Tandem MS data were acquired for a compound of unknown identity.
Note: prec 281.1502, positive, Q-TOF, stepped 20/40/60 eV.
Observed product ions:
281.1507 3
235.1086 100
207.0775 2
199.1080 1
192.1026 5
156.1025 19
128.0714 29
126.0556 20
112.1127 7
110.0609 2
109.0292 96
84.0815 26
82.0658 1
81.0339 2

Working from [M+H]+: M = 281.1502 - 1.0073 = 280.1429 Da.
Note: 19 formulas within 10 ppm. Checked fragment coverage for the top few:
C14H20N2O4 +2.2 ppm, 100%
C9H21ClN6O2 +5.3 ppm, 61%
C8H21N6O3P +5.9 ppm, 69%
Preferred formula C14H20N2O4 -- +2.2 ppm, RDBE 6, strongest fragment support.
Interpreting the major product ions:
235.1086 C12H15N2O3+, loss of ethanol (C2H6O)
128.0714 C6H10NO2+, loss of C8H11NO2
126.0556 C6H8NO2+, loss of C8H13NO2
109.0292 C6H5O2+, loss of C8H16N2O2
84.0815 C5H10N+, loss of C9H11NO4; tetrahydropyridinium (piperidine type)
It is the C14H20N2O4 compound drawn as CCOC(=O)N1CCC(NC(=O)c2occc2C)CC1.
Caveat: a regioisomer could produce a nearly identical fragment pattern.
